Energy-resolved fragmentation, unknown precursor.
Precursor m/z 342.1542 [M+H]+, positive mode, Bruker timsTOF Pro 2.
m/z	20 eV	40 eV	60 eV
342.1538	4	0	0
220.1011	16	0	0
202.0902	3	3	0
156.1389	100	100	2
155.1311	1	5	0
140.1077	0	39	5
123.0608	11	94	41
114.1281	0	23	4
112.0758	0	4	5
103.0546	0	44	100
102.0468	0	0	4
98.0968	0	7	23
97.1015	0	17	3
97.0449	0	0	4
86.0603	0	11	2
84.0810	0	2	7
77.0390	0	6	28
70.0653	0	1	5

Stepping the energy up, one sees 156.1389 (C9H18NO+) lose its lead to 103.0546 (C8H7+).
What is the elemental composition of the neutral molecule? C17H24FNO3S
Compound: 1-(2,6-dimethylpiperidin-1-yl)-2-[1-(3-fluorophenyl)ethanesulfonyl]ethan-1-one
Predicted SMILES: CC1CCCC(C)N1C(=O)CS(=O)(=O)C(C)c1cccc(F)c1
